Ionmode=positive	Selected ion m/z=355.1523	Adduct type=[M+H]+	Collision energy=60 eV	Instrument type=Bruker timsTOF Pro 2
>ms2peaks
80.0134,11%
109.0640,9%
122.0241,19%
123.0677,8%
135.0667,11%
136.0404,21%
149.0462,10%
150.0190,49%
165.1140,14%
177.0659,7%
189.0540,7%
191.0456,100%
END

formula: C17H18N6O3
smiles: Cc1oc2ncn(C)c(=O)c2c1C(=O)Nc1cncnc1N1CCCC1
